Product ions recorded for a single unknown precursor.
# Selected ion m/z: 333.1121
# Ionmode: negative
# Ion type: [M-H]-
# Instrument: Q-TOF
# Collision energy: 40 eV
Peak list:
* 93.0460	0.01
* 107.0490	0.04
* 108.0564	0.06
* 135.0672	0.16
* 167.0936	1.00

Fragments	167.0936 C7H11N4O-; 135.0672 C6H7N4-; 108.0564 C5H6N3-
Formula	C16H19ClN4O2
Rdbe	9
Groups	amide, methoxy, benzene ring, pyrrolidine, aryl chloride
Smiles	c1[nH]nnc1C1CN(C(=O)Cc2ccc(C)cc2Cl)CC1OC
